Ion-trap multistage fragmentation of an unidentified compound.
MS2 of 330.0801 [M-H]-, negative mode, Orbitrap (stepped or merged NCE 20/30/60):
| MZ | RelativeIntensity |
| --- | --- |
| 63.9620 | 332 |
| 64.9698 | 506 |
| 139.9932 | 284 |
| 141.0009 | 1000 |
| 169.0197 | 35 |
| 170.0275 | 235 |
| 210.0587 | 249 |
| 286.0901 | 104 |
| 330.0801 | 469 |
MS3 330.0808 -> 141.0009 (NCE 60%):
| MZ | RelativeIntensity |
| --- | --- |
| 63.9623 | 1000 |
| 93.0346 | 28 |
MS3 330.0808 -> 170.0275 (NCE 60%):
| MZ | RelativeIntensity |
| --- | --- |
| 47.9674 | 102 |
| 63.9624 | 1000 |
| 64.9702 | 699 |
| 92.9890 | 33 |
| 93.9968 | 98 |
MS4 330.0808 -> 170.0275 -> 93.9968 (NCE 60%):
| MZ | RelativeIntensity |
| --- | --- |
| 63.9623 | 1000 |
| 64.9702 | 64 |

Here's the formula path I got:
C17H16NO4S- -(C11H11NO2)-> C6H5O2S-
C17H16NO4S- -(C10H8O2)-> C7H8NO2S- -(C6H4)-> CH4NO2S-
1. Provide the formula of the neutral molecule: C17H17NO4S
2. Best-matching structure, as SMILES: CN(C1CCc2ccccc21)S(=O)(=O)c1ccc(C(=O)O)cc1
